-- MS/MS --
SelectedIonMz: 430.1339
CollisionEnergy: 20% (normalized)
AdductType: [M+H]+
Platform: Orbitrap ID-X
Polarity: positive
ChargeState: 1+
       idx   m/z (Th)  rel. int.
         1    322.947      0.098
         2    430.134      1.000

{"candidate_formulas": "C20H20FN5O3S (-1.1 ppm), C18H23NO11 (-1.1 ppm), C17H21F2N5O4S (-3.7 ppm), C18H25ClF4NO2P (+4.4 ppm); 102 CHNOPSFCl formulas within 5 ppm", "formula": "C20H20FN5O3S"}
